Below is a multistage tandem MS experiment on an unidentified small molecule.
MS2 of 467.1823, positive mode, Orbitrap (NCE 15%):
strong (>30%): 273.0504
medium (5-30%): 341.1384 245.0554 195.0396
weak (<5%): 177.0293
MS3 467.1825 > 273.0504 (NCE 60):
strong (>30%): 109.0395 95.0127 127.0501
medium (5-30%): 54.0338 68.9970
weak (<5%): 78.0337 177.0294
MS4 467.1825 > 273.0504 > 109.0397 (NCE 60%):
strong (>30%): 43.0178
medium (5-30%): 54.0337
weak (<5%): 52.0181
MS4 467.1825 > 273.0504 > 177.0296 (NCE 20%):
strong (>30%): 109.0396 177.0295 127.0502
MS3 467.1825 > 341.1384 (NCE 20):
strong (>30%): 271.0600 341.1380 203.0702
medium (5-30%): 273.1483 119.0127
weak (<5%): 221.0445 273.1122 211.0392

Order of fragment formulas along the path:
C25H27N2O7+ -(C12H18O2)-> C13H9N2O5+ -(C8H4O4)-> C5H5N2O+
C25H27N2O7+ -(C12H18O2)-> C13H9N2O5+ -(C5H4O2)-> C8H5N2O3+
C25H27N2O7+ -(C5H6N2O2)-> C20H21O5+
Q: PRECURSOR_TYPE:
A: [M+H]+
Q: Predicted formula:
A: C25H26N2O7
Q: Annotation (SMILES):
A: COc1cc(C2C(C(=O)c3ccco3)=C(O)C(=O)N2c2cc(C)on2)ccc1OCCC(C)C
